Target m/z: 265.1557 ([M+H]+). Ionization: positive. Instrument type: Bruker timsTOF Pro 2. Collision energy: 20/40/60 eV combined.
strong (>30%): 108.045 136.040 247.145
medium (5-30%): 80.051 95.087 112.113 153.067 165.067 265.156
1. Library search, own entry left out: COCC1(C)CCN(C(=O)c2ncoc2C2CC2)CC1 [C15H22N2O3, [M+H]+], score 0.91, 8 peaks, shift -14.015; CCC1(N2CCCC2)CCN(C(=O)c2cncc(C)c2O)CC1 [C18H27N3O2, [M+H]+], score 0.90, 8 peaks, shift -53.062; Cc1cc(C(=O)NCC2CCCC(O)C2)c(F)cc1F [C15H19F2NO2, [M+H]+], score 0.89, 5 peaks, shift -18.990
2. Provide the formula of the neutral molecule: C14H20N2O3
3. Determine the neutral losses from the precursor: H2O (water) to 247.145
4. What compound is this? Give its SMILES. CCC1(CO)CCCN1C(=O)c1ncoc1C1CC1
